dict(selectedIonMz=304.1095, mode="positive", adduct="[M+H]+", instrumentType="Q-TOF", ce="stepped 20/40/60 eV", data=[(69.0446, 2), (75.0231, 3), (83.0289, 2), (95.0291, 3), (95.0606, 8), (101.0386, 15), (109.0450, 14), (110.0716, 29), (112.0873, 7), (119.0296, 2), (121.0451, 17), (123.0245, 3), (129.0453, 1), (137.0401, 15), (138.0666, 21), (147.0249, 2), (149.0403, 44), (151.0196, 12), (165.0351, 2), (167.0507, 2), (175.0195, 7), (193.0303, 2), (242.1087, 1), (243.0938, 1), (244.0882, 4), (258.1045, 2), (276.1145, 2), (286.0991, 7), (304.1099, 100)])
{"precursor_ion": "C15H15FN3O3+", "formula": "C15H14FN3O3", "groups": "lactone; amide; benzene ring; pyrazole; aryl fluoride", "name": "N-(3,5-dimethyl-1H-pyrazol-4-yl)-7-fluoro-1-oxo-3,4-dihydro-1H-2-benzopyran-3-carboxamide", "smiles": "O=C1OC(C(=O)Nc2c(C)n[nH]c2C)Cc2ccc(F)cc21"}
